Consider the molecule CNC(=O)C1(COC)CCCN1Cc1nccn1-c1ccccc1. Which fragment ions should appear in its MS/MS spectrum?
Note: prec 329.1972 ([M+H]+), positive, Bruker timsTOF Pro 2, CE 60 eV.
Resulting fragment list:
(114.092) 100; (157.076) 82; (156.069) 67; (130.065) 64; (82.065) 43; (103.054) 38; (77.039) 15; (116.050) 15; (117.057) 14; (104.050) 12; (155.060) 11; (85.065) 6
